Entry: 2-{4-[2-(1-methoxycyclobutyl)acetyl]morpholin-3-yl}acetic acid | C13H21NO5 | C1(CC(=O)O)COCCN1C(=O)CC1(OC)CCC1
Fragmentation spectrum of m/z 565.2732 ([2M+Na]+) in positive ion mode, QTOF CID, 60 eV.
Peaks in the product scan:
strong (>30%): 294.130
medium (5-30%): 150.053 167.071 168.064 262.105
